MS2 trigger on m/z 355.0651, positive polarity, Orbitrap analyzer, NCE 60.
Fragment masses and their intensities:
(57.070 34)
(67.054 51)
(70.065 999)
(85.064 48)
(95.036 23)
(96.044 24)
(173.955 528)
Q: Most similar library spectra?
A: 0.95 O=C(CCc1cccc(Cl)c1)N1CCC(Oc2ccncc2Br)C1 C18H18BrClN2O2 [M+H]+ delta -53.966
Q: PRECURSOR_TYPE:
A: [M+H]+
Q: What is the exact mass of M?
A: 354.0579
Q: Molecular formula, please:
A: C15H19BrN2O3
Q: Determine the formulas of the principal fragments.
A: 173.955 C5H5BrNO+; 70.065 C4H8N+; 67.054 C5H7+
Q: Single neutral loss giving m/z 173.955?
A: C10H15NO2
Q: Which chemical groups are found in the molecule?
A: amide, pyridine, pyrrolidine, aryl bromide
Q: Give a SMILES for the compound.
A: c1(OC2CCN(C(=O)C3CCOCC3)C2)ccncc1Br
